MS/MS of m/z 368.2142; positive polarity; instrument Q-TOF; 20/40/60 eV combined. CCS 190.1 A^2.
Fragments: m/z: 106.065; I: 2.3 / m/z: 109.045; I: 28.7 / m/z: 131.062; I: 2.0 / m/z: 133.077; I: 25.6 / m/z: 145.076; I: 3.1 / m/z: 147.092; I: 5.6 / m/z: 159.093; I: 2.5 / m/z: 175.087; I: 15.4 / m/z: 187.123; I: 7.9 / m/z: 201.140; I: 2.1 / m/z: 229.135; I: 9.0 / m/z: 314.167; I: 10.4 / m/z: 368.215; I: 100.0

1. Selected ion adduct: [M+H]+
2. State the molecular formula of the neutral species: C22H26FN3O
3. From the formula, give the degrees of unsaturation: 11
4. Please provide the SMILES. CN(Cc1ccc(F)cc1)C(=O)C1C2CCC1(c1ccnn1C1CCC1)C2
